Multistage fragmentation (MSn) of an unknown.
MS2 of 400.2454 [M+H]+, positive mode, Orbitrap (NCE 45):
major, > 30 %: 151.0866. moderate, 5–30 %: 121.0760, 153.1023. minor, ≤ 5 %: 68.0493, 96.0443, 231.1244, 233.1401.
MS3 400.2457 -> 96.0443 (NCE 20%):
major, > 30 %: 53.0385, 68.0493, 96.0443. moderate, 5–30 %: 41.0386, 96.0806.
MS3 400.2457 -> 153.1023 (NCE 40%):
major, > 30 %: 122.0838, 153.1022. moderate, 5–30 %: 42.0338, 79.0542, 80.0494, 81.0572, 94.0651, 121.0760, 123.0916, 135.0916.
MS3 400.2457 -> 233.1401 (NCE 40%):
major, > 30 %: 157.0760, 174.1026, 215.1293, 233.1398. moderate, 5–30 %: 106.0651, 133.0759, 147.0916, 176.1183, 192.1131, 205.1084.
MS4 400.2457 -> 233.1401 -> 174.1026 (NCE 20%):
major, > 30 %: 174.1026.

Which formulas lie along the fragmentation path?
C20H30N7O2+ -(C12H17N5O)-> C8H13N2O+
C20H30N7O2+ -(C8H13N3O)-> C12H17N4O+ -(C2H5NO)-> C10H12N3+
{"formula": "C20H29N7O2", "smiles": "CNC(=O)c1nc(C)c(C)c(N2CCC(NCc3nn(C)c4c3COCC4)C2)n1"}
